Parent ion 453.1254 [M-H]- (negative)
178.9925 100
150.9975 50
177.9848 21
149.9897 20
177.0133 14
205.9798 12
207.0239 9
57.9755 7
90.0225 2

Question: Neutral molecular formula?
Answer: C22H22N4O5S
Question: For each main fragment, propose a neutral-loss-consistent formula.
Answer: 178.9925 C7H3N2O2S-; 177.9848 C7H2N2O2S-; 177.0133 C8H5N2OS-; 150.9975 C6H3N2OS-; 149.9897 C6H2N2OS-
Question: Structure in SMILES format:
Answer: Cn1ccc(C(=O)N2CCCCC2C(=O)Nc2nc3cc4c(cc3s2)OCCO4)cc1=O
Question: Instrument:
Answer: Orbitrap ID-X
Question: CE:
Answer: NCE 60%
